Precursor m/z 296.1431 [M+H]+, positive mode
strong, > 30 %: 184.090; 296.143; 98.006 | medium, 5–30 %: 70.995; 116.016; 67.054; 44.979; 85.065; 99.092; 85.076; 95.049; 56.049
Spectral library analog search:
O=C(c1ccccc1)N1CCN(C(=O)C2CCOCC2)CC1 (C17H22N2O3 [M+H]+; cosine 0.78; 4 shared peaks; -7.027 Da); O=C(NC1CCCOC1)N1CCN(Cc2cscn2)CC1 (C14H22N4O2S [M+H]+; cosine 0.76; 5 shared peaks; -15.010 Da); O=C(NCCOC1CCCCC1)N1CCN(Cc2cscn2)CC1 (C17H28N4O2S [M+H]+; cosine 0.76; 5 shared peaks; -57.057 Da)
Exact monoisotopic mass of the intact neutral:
295.1354
Possible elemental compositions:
C14H18F5N (-0.4 ppm), C12H15F2N7 (+0.4 ppm), C14H21N3O2S (+1.3 ppm), C13H26ClNO2S (-4.9 ppm), C11H19F2N3O4 (+5.0 ppm); 14 CHNOPSFCl formulas within 5 ppm
Elemental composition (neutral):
C14H21N3O2S
Deduced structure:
O=C(N1CCN(Cc2cscn2)CC1)C1(O)CCCC1
Which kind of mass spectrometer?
Orbitrap ID-X, MSn scans merged into one pseudo-MS2
Energy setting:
stepped or merged NCE 20/30/40/60
